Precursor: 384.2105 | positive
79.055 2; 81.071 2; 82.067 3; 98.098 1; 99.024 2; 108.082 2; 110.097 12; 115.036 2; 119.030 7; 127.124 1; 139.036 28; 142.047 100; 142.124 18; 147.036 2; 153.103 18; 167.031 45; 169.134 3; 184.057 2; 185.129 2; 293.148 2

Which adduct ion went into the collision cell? [M+H]+. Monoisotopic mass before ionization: 383.2020. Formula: C19H27F2N3O3. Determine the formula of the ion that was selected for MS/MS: C19H28F2N3O3+. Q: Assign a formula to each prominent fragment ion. 167.031 C9H5F2O+, 142.124 C8H16NO+, 142.047 C7H6F2N+, 139.036 C8H5F2+, 110.097 C7H12N+. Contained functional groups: amide, methoxy, secondary amine, benzene ring, piperidine, aryl fluoride. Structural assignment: COCC1(CNC(=O)CC(NC(C)=O)c2c(F)cccc2F)CCNCC1. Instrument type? Bruker timsTOF Pro 2. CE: 60 eV. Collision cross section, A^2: 187.5.
